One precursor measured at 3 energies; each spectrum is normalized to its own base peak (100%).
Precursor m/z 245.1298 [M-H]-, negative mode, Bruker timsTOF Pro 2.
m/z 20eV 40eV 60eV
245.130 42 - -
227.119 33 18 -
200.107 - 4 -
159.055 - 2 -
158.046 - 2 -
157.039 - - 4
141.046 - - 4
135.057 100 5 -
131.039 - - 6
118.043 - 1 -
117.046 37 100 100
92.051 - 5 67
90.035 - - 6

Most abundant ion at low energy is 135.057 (C7H7N2O-); at high energy it is 117.046 (C7H5N2-).
Assigned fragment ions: 227.119 C14H15N2O-; 135.057 C7H7N2O-; 117.046 C7H5N2-; 92.051 C6H6N-
Molecular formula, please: C14H18N2O2
Canonical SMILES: NC(=O)c1ccccc1NC(=O)CC1CCCC1
